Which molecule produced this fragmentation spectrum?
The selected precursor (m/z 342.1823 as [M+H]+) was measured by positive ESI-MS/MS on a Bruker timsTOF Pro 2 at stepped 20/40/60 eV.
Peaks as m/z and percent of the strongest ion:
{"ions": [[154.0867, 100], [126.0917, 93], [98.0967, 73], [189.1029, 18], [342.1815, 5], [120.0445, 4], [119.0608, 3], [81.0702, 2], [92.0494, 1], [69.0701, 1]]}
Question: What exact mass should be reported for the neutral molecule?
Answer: 341.1739
Question: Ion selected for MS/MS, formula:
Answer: C19H24N3O3+
Question: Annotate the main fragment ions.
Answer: 189.1029 C11H13N2O+; 154.0867 C8H12NO2+; 126.0917 C7H12NO+; 120.0445 C7H6NO+; 119.0608 C7H7N2+; 98.0967 C6H12N+
Question: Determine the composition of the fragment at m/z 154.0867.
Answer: C8H12NO2+
Question: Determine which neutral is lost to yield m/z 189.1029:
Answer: C8H11NO2
Question: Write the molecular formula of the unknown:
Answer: C19H23N3O3
Question: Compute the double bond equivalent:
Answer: 10
Question: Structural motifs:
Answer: amide, lactam, benzene ring
Question: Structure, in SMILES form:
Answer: Cc1nc(-c2ccc(NC(=O)CN3CCCCCC3=O)cc2)oc1C
Question: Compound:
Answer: N-[4-(4,5-dimethyl-1,3-oxazol-2-yl)phenyl]-2-(2-oxoazepan-1-yl)acetamide
